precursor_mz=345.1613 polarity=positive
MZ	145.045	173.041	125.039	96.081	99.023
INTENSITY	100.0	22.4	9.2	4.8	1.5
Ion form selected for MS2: [M+H]+. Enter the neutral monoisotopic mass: 344.1536. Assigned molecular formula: C19H21FN2O3. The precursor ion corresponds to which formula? C19H22FN2O3+. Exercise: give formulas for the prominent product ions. 173.041 C11H6FO+, 145.045 C10H6F+, 125.039 C10H5+, 96.081 C6H10N+. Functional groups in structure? amide; alcohol; benzene ring; piperidine; aryl fluoride. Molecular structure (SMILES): CNC(=O)CC1(O)CCCN(C(=O)c2ccc(F)c3ccccc23)C1. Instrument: Bruker timsTOF Pro 2. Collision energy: 60 eV. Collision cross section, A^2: 178.8.
